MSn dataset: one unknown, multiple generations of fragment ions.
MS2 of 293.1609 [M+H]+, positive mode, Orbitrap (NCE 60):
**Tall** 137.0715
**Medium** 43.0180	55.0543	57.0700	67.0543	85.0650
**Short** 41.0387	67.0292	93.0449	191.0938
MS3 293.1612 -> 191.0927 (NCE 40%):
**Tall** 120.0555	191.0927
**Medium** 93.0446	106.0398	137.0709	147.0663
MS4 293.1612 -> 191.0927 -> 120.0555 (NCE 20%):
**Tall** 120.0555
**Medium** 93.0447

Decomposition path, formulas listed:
C14H21N4O3+ -(C5H10O2)-> C9H11N4O+ -(C3H5NO)-> C6H6N3+
Which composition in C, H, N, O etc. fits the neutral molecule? C14H20N4O3
SMILES: O=C(NCC1CCCO1)c1cc(N2CCOCC2)ncn1
